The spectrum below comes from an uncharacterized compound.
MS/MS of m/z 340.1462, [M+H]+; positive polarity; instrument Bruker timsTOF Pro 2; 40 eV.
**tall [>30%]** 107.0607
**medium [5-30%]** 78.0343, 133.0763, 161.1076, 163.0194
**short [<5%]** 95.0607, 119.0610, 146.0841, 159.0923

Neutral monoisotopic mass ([M+H]+): 340.1462 - 1.0073 = 339.1389 Da
Of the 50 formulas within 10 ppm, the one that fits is C19H18FN3O2 (+1.8 ppm, RDBE 12).
Observed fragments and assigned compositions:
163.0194 C9H4FO2+, loss of C10H15N3
161.1076 C10H13N2+, loss of C9H6FNO2
133.0763 C8H9N2+, loss of C11H10FNO2
107.0607 C6H7N2+, loss of C13H12FNO2
78.0343 C5H4N+, loss of C14H15FN2O2
Substructures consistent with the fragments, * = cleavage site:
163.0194 *C(=O)c1cc2cc(F)ccc2o1
161.1076 *C1CCN(c2ccccn2)CC1
78.0343 *c1ccccn1
The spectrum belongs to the C19H18FN3O2 compound O=C(NC1CCN(c2ccccn2)CC1)c1cc2cc(F)ccc2o1.
